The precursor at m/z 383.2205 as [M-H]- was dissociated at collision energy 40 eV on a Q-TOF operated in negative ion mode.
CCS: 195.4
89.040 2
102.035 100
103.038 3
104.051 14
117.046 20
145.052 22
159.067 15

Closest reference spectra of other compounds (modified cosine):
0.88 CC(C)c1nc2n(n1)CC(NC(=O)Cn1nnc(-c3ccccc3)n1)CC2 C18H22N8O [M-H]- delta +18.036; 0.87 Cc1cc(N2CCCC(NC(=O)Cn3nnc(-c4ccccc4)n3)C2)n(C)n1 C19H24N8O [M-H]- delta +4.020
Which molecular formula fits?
C20H28N6O2
Which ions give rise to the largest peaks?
159.067 C8H7N4-, 145.052 C7H5N4-
Rings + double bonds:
10
Annotated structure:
CC(NC(=O)Cn1nnc(-c2ccccc2)n1)C1(N2CCOCC2)CCCC1
